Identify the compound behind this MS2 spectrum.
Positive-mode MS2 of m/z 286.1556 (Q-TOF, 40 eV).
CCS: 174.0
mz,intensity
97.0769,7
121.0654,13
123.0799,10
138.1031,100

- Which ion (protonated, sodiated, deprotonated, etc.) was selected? [M+H]+
- If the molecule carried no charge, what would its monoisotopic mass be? 285.1477
- Ion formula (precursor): C16H20N3O2+
- Fragment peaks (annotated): 138.1031 C7H12N3+; 123.0799 C8H11O+; 121.0654 C8H9O+
- Determine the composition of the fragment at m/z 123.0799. C8H11O+
- Precursor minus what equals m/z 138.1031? C9H8O2
- List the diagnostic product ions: 121.0654 = methoxybenzyl
- What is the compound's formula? C16H19N3O2
- Ring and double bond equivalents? 9
- Please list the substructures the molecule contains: amide; methoxy; benzene ring; pyrimidine
- Can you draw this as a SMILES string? CCc1cc(NC(=O)Cc2ccc(OC)cc2)nc(C)n1
